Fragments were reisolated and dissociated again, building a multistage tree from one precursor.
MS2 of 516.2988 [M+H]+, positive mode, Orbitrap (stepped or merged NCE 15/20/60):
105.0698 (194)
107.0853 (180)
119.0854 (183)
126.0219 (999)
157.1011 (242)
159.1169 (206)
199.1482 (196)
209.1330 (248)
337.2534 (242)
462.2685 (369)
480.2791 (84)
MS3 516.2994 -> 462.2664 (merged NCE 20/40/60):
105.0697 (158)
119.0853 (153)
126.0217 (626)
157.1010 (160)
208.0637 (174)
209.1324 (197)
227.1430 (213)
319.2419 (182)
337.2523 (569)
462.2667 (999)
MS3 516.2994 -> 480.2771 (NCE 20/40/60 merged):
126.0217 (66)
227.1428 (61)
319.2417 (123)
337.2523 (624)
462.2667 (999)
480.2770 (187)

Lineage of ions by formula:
C26H46NO7S+ -(H6O3)-> C26H40NO4S+
C26H46NO7S+ -(H4O2)-> C26H42NO5S+
{"formula": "C26H45NO7S", "class": "Lipids and lipid-like molecules > Steroids and steroid derivatives", "np_class": "Terpenoids / Steroids / Cholane steroids", "smiles": "CC(CCC(=O)NCCS(=O)(=O)O)C1CCC2C3C(O)CC4CC(O)CCC4(C)C3CC(O)C12C", "reported_from": "Homo sapiens"}
